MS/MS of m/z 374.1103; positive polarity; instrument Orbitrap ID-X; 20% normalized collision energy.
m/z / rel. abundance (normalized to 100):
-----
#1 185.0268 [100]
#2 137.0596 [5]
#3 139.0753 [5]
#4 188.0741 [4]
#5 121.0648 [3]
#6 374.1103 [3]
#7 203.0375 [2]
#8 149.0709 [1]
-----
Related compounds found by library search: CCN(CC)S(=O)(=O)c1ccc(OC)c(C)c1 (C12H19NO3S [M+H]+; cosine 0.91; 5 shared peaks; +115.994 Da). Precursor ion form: [M+H]+. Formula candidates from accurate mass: C17H19N5OS2 (-0.2 ppm), C11H16ClF4N7O (-2.9 ppm), C16H23NO5S2 (+3.4 ppm), C20H18F2NO2P (-3.5 ppm), C13H20Cl2F3N5 (-4.7 ppm); 60 CHNOPSFCl formulas within 5 ppm. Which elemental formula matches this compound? C16H23NO5S2. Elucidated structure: COc1ccc(S(=O)(=O)N2CCCC3(CCS(=O)(=O)C3)C2)c(C)c1.
